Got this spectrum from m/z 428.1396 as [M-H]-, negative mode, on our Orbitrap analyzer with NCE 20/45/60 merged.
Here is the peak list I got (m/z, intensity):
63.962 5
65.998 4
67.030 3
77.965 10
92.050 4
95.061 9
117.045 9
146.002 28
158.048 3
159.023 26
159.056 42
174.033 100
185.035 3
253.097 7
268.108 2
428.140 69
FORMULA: C20H23N5O4S
NAME: 1-[(1-ETHYL-1H-IMIDAZOL-4-YL)SULFONYL]-N-[3-(1,2-OXAZOL-5-YL)PHENYL]PIPERIDINE-4-CARBOXAMIDE
SMILES: CCn1cnc(S(=O)(=O)N2CCC(C(=O)Nc3cccc(-c4ccno4)c3)CC2)c1
